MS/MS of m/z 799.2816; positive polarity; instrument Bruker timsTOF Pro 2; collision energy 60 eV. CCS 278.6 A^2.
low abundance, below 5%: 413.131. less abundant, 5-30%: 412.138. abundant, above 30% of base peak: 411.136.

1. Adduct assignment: [2M+Na]+
2. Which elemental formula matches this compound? C20H24N2O4S
3. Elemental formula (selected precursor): C40H48N4NaO8S2+
